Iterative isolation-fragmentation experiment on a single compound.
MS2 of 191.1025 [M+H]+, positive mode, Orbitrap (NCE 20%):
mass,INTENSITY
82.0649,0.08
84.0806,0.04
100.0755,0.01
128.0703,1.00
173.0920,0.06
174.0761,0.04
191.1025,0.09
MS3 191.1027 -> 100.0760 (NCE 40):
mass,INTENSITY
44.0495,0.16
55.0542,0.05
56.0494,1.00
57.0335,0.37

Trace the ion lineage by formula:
C7H15N2O4+ -(C2H5NO3)-> C5H10NO+
Give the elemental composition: C7H14N2O4. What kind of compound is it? Organic acids and derivatives > Carboxylic acids and derivatives. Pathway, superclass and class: Amino acids and Peptides > Small peptides. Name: 2,6-Diaminopimelic acid. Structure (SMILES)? C(=O)(O)C(N)CCCC(N)C(=O)O.
